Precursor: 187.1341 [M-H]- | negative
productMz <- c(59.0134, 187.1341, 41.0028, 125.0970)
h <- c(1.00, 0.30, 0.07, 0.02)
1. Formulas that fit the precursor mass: C10H20O3 (+0.7 ppm)
2. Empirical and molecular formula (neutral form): C10H20O3
3. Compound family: Organic acids and derivatives > Hydroxy acids and derivatives
4. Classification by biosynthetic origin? Fatty acids / Fatty Acids and Conjugates
5. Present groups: carboxylic acid; alcohol
6. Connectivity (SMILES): CCCCCCCC(O)CC(=O)O
7. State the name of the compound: 3-hydroxydecanoic acid
8. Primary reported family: Apidae
9. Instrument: Orbitrap ID-X, MSn scans merged into one pseudo-MS2
10. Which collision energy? merged NCE 20/30/40/60
